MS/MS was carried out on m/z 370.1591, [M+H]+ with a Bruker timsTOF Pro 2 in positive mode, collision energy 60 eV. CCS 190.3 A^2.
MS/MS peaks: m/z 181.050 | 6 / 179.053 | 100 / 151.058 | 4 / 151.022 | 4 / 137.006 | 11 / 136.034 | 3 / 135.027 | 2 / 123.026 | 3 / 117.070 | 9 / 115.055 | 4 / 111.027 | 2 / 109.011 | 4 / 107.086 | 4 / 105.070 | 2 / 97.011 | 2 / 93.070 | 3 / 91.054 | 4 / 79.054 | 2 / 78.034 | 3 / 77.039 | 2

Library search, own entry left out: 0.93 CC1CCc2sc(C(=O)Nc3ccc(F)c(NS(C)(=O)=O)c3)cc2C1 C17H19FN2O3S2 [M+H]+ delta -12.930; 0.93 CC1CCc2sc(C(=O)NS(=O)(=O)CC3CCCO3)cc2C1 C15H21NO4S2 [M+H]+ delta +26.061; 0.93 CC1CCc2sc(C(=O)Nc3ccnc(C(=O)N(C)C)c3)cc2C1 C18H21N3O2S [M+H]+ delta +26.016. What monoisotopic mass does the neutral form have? 369.1511. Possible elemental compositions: C20H23N3O2S (+2.0 ppm), C17H27N3O2S2 (-7.2 ppm), C17H24F5NS (-8.5 ppm); 77 CHNOPSFCl formulas within 10 ppm. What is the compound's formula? C20H23N3O2S. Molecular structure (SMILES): CC1CCc2sc(C(=O)N3CCN(C(=O)c4ccccn4)CC3)cc2C1. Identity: 1-(5-methyl-4,5,6,7-tetrahydro-1-benzothiophene-2-carbonyl)-4-(pyridine-2-carbonyl)piperazine.
